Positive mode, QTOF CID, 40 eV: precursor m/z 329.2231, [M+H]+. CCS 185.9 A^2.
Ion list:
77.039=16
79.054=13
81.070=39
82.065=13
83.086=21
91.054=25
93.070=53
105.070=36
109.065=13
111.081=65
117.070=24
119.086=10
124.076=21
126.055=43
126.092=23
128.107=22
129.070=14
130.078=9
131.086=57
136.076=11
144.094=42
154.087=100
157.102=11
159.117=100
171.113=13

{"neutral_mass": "328.2151", "formula": "C20H28N2O2", "precursor_ion": "C20H29N2O2+", "diagnostic_ions": "91.054 = benzyl/tropylium", "smiles": "Cc1cccc(C2CC2C(C)NC(=O)N2CCC3(CCOC3)C2)c1", "name": "N-{1-[2-(3-methylphenyl)cyclopropyl]ethyl}-2-oxa-7-azaspiro[4.4]nonane-7-carboxamide"}
